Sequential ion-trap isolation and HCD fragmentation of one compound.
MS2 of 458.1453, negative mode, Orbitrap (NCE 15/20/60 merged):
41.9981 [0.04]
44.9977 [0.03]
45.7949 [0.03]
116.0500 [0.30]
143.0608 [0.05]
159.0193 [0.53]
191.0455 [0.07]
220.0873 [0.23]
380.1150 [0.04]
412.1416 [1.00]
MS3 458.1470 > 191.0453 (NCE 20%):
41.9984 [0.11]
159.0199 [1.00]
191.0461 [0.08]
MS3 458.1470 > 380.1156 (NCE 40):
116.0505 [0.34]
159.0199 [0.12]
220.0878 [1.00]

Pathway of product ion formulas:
C24H20N5O5- -(C15H13N3O2)-> C9H7N2O3-
C24H20N5O5- -(C2H6O3)-> C22H14N5O2-
{"adduct": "[M+HCOO]-", "formula": "C23H19N5O3", "smiles": "COC(=O)Nc1ccc(NC(=O)c2cn(-c3ccccc3)nc2-c2cccnc2)cc1"}
